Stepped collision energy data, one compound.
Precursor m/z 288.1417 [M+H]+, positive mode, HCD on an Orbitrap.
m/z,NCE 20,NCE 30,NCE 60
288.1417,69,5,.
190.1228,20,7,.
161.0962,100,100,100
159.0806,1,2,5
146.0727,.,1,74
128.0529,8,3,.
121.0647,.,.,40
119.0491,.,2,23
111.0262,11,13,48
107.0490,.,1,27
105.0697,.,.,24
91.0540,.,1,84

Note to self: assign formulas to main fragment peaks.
190.1228 C12H16NO+, 161.0962 C11H13O+, 146.0727 C10H10O+, 121.0647 C8H9O+, 119.0491 C8H7O+, 111.0262 C6H7S+, 107.0490 C7H7O+, 105.0697 C8H9+
Which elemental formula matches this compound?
C17H21NOS
Class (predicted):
Benzenoids > Tetralins
Deduced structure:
C1c2cccc(OC)c2CCC1NCCc1cccs1
